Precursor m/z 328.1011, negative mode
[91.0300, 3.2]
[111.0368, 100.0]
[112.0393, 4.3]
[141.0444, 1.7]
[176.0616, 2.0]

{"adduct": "[M-H]-", "formula": "C16H13F2N5O", "fragments": "111.0368 C5H4FN2-; 91.0300 C5H3N2-", "smiles": "c1cn(-c2ccc(CNC(=O)Nc3ccncc3F)cc2F)cn1", "instrument": "Bruker timsTOF Pro 2", "collision_energy": "40 eV", "ccs": "180.7"}
